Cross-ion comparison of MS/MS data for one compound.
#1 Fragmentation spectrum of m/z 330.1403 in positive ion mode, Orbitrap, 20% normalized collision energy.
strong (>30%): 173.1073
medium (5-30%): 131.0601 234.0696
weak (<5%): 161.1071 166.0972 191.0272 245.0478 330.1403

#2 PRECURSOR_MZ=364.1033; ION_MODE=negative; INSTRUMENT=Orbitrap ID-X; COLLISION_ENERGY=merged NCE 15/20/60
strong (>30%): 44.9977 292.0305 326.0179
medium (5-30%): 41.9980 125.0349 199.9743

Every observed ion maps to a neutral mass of 329.1330 from 330.1403 as [M+H]+; 329.1339 from 364.1033 as [M+Cl]-.
FORMULA: C18H17F2N3O
FRAGMENTS: from the [M+H]+ precursor, 173.1073 C11H13N2+, 131.0601 C8H7N2+
SMILES: CC(C)n1nc(CNC(=O)c2ccc(F)c(F)c2)c2ccccc21
NAME: 3,4-DIFLUORO-N-{[1-(PROPAN-2-YL)-1H-INDAZOL-3-YL]METHYL}BENZAMIDE
